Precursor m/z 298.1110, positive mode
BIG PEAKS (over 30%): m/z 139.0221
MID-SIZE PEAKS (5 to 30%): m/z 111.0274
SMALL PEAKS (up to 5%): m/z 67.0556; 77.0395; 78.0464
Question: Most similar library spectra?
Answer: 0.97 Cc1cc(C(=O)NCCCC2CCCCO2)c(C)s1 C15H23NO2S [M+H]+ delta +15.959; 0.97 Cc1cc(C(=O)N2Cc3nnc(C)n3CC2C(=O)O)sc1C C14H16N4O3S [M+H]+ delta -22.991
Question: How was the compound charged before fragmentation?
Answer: [M+H]+
Question: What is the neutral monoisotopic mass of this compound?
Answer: 297.1035
Question: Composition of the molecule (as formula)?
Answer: C14H19NO4S
Question: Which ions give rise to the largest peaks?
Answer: 139.0221 C7H7OS+, 111.0274 C6H7S+, 77.0395 C6H5+
Question: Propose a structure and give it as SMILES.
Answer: Cc1cc(C(=O)NCC2(C(=O)O)CCOCC2)sc1C
Question: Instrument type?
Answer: Bruker timsTOF Pro 2
Question: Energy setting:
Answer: 60 eV
Question: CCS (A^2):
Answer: 168.8
